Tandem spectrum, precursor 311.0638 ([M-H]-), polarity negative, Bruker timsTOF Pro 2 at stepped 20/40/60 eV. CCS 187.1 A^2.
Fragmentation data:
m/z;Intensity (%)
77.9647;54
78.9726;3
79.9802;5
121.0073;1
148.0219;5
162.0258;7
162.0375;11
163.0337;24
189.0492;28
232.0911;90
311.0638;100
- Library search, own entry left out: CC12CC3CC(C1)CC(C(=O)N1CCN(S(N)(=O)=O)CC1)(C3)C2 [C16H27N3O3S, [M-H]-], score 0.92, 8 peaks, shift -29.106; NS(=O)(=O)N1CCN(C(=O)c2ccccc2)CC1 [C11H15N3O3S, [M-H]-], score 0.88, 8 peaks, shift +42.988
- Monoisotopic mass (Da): 312.0715
- Formula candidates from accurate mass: C12H16N4O2S2 (-1.3 ppm), C19H14ClFO (-2.1 ppm), C14H17ClN2O2S (+3.7 ppm), C13H17N2O3PS (+4.3 ppm); 74 CHNOPSFCl formulas within 10 ppm
- Provide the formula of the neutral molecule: C12H16N4O2S2
- Assign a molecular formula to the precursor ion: C12H15N4O2S2-
- Tentative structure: c12nc(N3CCN(S(N)(=O)=O)CC3)sc1cccc2C
